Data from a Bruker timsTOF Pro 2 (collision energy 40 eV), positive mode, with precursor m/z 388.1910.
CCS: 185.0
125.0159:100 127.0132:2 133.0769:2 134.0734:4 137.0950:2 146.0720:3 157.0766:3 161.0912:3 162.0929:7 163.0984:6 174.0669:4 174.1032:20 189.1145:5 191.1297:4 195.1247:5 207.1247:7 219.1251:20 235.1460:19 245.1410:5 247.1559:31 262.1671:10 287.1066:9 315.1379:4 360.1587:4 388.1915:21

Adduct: [M+H]+
Formula: C20H26ClN5O
Fragments: 287.1066 C15H16ClN4+; 262.1671 C13H20N5O+; 247.1559 C13H19N4O+; 207.1247 C10H15N4O+; 195.1247 C9H15N4O+; 174.1032 C10H12N3+; 163.0984 C8H11N4+; 125.0159 C7H6Cl+
Groups: amide; secondary amine; benzene ring; pyrrolidine; pyrimidine; aryl chloride
Smiles: c1(Cl)ccc(CNC2CCN(c3nc(C(=O)N(C)C)nc(C)c3C)C2)cc1
